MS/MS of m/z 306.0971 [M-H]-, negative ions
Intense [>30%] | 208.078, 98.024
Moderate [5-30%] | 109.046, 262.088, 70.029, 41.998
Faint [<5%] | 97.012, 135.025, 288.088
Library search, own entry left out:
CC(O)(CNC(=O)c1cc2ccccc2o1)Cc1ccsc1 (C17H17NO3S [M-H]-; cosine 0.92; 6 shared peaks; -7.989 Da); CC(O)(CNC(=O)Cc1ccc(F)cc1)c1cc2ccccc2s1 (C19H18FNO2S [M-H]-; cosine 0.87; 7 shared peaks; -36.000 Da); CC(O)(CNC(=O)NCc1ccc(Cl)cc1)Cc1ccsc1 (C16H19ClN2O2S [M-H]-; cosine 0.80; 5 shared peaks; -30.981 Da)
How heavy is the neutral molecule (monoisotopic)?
307.1042
Assigned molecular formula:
C16H18FNO2S
Candidate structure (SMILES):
CC(O)(CNC(=O)Cc1ccc(F)cc1)Cc1ccsc1
Common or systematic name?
2-(4-fluorophenyl)-N-{2-hydroxy-2-[(thiophen-3-yl)methyl]propyl}acetamide
Instrument:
Orbitrap ID-X
Which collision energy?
NCE 30
